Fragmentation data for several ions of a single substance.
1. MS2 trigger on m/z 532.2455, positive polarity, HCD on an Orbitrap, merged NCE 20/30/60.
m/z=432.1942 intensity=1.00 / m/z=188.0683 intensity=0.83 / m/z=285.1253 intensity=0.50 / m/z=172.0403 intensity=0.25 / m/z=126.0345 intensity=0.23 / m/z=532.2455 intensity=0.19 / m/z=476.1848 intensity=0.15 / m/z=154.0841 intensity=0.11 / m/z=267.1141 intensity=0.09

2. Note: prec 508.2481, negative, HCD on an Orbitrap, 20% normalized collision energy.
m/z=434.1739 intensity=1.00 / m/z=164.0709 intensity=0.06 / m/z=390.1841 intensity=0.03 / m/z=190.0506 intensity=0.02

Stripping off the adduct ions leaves 509.2563 from 532.2455 as [M+Na]+; 509.2554 from 508.2481 as [M-H]-.
FORMULA: C25H39N3O6S
FRAGMENTS: from the [M-H]- precursor, 434.1739 C21H28N3O5S-; 164.0709 C9H10NO2-
SMILES: CSCCC(NC(=O)OC(C)(C)C)C(=O)NC(CC(C)C)C(=O)NC(Cc1ccccc1)C(=O)O
NAME: Boc-Met-Leu-Phe-OH
